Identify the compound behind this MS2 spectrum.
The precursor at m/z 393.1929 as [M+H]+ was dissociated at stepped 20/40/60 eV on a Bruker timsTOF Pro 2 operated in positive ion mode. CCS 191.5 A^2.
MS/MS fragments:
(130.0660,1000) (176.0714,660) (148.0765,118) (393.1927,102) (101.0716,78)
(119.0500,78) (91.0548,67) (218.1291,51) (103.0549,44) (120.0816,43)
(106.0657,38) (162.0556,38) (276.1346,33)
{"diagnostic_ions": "91.0548 = benzyl/tropylium", "formula": "C22H24N4O3", "rdbe": "13", "name": "3-ethyl-3-[(1H-indol-5-yl)methyl]-1-[1-(3-oxo-3,4-dihydro-2H-1,4-benzoxazin-6-yl)ethyl]urea", "smiles": "CCN(Cc1ccc2[nH]ccc2c1)C(=O)NC(C)c1ccc2c(c1)NC(=O)CO2"}
